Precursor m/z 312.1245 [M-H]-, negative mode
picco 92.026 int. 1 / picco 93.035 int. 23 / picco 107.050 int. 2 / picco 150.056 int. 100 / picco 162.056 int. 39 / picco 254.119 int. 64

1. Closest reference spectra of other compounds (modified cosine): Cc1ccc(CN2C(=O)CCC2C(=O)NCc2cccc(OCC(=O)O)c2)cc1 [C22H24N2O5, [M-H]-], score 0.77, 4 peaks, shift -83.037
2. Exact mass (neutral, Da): 313.1314
3. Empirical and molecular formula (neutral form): C18H19NO4
4. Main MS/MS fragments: 254.119 C16H16NO2-, 162.056 C9H8NO2-, 150.056 C8H8NO2-, 93.035 C6H5O-
5. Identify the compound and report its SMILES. CN(CCc1ccccc1)C(=O)c1cccc(OCC(=O)O)c1
6. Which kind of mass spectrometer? Bruker timsTOF Pro 2
7. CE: 40 eV
8. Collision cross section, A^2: 174.2
